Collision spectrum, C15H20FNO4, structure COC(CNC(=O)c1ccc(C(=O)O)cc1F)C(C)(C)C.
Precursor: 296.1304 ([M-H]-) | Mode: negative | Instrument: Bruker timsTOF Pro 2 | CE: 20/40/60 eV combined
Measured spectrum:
S (> 30 %)	117.022 [C7H3NO-] / 252.141 [C14H19FNO2-] / 89.028 / 232.134 [C14H18NO2-] / 296.131 [C15H19FNO4-]
M (5–30 %)	88.020 / 217.111 [C13H15NO2-]
W (≤ 5 %)	201.116 / 200.107 [C13H14NO-] / 144.045 / 131.038 [C8H5NO-]
Ion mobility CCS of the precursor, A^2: 180.9
